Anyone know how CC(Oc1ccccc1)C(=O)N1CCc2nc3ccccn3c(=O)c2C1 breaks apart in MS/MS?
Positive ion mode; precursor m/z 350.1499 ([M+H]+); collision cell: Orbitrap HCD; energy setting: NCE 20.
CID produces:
mz 350.149 abund 100 / mz 257.116 abund 7 / mz 256.108 abund 2 / mz 202.097 abund 3 / mz 200.082 abund 6 / mz 185.071 abund 9 / mz 173.071 abund 4
